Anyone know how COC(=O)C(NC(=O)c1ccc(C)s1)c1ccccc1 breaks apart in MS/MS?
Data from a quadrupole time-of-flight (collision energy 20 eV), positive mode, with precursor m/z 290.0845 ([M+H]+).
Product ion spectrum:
125.006 999
230.064 77
149.060 62
121.066 34
CCS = 163.4
